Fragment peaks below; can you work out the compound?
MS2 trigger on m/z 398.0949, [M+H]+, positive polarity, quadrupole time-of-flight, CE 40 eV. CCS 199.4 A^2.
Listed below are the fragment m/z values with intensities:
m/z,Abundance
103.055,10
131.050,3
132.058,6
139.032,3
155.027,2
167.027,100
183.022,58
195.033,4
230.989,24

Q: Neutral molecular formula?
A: C17H20ClN3O4S
Q: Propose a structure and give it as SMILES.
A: CC1Cc2cc(S(=O)(=O)Nc3nnc(CC4CCCC4)o3)cc(Cl)c2O1
